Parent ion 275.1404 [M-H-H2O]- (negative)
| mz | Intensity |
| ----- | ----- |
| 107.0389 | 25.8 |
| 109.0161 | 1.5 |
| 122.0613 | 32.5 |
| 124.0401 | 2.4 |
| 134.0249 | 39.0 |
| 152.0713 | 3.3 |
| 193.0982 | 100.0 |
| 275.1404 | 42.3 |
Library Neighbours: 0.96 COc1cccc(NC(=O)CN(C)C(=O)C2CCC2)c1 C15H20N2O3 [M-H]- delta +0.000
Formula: C15H22N2O4
Fragments: 193.0982 C10H13N2O2-, 152.0713 C8H10NO2-, 134.0249 C7H4NO2-, 122.0613 C7H8NO-, 107.0389 C6H5NO-
Smiles: c1(C(=O)OC)ccc(C(C)N2CC3OCCN(C)C3C2)o1
Instrument: Bruker timsTOF Pro 2
Collision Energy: stepped 20/40/60 eV
Ccs: 170.8
